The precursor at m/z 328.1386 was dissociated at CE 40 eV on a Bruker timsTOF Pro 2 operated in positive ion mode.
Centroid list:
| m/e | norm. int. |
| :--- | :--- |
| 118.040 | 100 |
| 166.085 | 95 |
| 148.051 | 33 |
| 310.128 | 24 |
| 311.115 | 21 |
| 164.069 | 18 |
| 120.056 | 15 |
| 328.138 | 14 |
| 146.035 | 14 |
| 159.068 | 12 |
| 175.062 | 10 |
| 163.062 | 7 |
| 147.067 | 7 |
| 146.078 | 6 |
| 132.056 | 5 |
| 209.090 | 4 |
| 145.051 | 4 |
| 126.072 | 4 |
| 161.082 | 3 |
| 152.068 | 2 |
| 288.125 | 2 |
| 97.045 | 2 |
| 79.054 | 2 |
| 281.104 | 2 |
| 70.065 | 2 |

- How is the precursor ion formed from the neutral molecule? [M+H]+
- Formula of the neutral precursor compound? C14H16F3N5O
- Notes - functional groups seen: amide, primary amine, piperidine, pyrimidine, trifluoromethyl
- Any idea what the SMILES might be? NCC1CN(C(=O)c2ncnc3[nH]ccc23)CCC1C(F)(F)F
